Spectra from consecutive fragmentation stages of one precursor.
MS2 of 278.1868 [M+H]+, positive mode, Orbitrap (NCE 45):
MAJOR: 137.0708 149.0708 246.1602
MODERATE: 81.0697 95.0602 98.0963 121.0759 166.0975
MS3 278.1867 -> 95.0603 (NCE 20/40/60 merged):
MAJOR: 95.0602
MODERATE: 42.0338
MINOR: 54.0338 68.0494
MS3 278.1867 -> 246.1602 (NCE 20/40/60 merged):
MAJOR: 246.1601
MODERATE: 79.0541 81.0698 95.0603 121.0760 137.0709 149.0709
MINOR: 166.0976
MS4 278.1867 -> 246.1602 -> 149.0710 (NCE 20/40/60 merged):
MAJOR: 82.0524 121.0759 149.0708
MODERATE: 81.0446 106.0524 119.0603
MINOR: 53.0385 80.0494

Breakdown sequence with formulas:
C15H24N3O2+ -(C10H17NO2)-> C5H7N2+
C15H24N3O2+ -(CH4O)-> C14H20N3O+ -(C6H11N)-> C8H9N2O+
So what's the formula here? C15H23N3O2
Predicted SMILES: COC1(CNC(=O)C2CCc3nccn3C2)CCCC1
